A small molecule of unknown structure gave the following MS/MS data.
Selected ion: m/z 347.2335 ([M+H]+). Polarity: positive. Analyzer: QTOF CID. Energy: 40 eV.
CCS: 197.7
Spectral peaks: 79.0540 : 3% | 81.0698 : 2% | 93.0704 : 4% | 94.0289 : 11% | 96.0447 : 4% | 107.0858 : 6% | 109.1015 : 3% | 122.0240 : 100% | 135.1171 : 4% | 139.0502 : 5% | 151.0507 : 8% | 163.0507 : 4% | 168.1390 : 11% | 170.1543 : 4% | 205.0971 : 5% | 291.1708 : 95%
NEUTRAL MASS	346.2256
PRECURSOR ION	C20H31N2O3+
FRAGMENTS	291.1708 C16H23N2O3+, 168.1390 C10H18NO+, 122.0240 C6H4NO2+
FORMULA	C20H30N2O3
RDBE	7
GROUPS	amide; pyridine; piperidine
SMILES	CCC(C)Oc1cc(C(=O)N2CCC(C3CCOCC3)CC2)ccn1
NAME	2-(butan-2-yloxy)-4-[4-(oxan-4-yl)piperidine-1-carbonyl]pyridine
